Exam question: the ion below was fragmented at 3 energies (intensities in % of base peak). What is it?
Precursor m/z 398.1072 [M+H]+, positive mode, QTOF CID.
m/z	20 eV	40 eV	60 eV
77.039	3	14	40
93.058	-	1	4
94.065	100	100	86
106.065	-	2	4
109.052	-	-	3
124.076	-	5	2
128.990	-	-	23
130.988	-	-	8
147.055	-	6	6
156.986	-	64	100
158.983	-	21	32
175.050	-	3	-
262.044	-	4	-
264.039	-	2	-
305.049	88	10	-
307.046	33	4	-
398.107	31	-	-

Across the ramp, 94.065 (C6H8N+) is the base peak at the low end and 156.986 (C7H3ClFO+) at the high end.
Neutral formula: C21H17ClFN3O2. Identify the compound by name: 2-chloro-4-fluoro-N-{2-methyl-5-[(phenylcarbamoyl)amino]phenyl}benzamide. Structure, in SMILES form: Cc1ccc(NC(=O)Nc2ccccc2)cc1NC(=O)c1ccc(F)cc1Cl.
